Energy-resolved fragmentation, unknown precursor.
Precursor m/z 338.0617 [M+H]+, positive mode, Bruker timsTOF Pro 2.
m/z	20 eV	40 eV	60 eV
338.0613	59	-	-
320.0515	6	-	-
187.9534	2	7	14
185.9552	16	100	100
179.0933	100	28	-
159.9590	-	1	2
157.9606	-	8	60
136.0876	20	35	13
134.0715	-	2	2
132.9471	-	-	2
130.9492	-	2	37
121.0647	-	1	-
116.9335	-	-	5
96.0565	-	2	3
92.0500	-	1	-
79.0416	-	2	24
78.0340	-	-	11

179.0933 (C8H11N4O+) dominates at low energy and 185.9552 (C6H5BrNO+) at high energy.
1. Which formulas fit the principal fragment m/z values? 185.9552 C6H5BrNO+, 179.0933 C8H11N4O+, 157.9606 C5H5BrN+, 136.0876 C7H10N3+, 79.0416 C5H5N+, 78.0340 C5H4N+
2. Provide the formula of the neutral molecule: C13H16BrN5O
3. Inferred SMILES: Cn1cc(Br)cc1C(=O)NCCc1nncn1C1CC1
